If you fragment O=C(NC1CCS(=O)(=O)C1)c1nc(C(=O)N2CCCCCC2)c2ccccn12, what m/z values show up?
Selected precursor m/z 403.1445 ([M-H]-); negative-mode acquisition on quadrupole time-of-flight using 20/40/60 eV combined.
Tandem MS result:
{"x": [116.0375,117.0455,242.1304,403.1453], "ab": [6.8,5.9,98.4,100.0], "ann": ["","C7H5N2-","C14H16N3O-","C19H23N4O4S-"]}
Ion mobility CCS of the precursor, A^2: 201.6
